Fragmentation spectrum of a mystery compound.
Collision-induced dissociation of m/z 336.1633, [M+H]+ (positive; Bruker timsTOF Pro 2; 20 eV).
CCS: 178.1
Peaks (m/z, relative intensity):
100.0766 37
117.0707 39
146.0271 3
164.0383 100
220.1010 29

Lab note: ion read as [M+H]+, so M = 336.1633 - 1.0073 = 335.1560 Da.
Against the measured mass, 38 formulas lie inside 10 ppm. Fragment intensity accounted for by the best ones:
C16H19F2N5O +0.8 ppm, 100%
C18H25NO3S +1.5 ppm, 100%
C19H18FN5 +4.2 ppm, 100%
Explained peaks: C18H25NO3S ties C19H18FN5. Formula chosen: C18H25NO3S (+1.5 ppm, RDBE 7).
Interpreting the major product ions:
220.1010 C9H18NO3S+, loss of C9H8
164.0383 C5H10NO3S+, loss of C13H16
117.0707 C9H9+, loss of C9H17NO3S
100.0766 C5H10NO+, loss of C13H16O2S
Bond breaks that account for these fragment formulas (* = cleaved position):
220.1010 *N(C(=O)CS(=O)(=O)C(C)(C)C)C1CC1
164.0383 *N(C(=O)CS(*)(=O)=O)C1CC1
117.0707 *C1CCc2ccccc21
100.0766 *CC(=O)N(*)C1CC1
Record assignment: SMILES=CC(C)(C)S(=O)(=O)CC(=O)N(C1CC1)C1CCc2ccccc21; formula=C18H25NO3S
